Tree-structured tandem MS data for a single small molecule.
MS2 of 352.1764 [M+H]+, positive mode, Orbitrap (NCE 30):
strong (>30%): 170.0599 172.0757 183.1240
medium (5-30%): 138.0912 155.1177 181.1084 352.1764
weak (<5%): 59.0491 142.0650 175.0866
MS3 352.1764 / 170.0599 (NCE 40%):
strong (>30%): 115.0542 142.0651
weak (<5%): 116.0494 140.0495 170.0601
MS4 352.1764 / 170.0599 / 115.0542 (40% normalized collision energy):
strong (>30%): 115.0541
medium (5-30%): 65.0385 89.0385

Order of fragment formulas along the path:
C19H22N5O2+, minus C8H14N4O gives C11H8NO+, minus C2HNO gives C9H7+
FORMULA	C19H21N5O2
SMILES	COCCn1nnc2c1CCN(C(=O)c1cnc3ccccc3c1C)C2
NAME	3-[1-(2-methoxyethyl)-1H,4H,5H,6H,7H-[1,2,3]triazolo[4,5-c]pyridine-5-carbonyl]-4-methylquinoline
